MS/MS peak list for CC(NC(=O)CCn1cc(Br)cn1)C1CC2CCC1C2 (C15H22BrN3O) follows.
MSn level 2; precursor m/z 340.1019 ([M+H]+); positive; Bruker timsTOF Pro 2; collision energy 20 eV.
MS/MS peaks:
abundant at m/z 340.103 194.154 200.966.
less abundant at m/z 123.118 217.993.
low abundance at m/z 81.071 72.045.
CCS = 178.5
